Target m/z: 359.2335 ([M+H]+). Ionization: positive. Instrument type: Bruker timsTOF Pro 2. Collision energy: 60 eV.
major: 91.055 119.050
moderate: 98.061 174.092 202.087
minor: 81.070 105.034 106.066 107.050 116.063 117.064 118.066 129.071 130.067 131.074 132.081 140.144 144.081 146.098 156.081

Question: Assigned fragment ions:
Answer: 202.087 C12H12NO2+, 174.092 C11H12NO+, 119.050 C8H7O+, 98.061 C5H8NO+, 91.055 C7H7+
Question: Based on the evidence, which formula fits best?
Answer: C21H30N2O3
Question: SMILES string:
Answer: O=C(NCC1(CCO)CCCCC1)c1cccc(CN2CCCC2=O)c1
